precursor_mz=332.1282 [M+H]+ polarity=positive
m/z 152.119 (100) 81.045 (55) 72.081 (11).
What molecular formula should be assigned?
C16H18ClN5O
Key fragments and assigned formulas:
152.119 C8H14N3+; 81.045 C4H5N2+; 72.081 C4H10N+
Canonical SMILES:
[nH]1ccc(CN(CCC)Cc2nnc(-c3ccccc3Cl)o2)n1
Instrument:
Bruker timsTOF Pro 2
Which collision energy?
20/40/60 eV combined
Collision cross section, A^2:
179.8
